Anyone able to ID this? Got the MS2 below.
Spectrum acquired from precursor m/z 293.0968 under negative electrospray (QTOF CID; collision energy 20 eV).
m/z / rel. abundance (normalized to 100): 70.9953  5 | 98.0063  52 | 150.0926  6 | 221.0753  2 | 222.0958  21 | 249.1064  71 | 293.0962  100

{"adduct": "[M-H]-", "formula": "C14H18N2O3S", "smiles": "Cc1ncsc1C(=O)N1C(C(=O)O)CC2CCCCC21", "name": "1-(4-methyl-1,3-thiazole-5-carbonyl)-octahydro-1H-indole-2-carboxylic acid"}
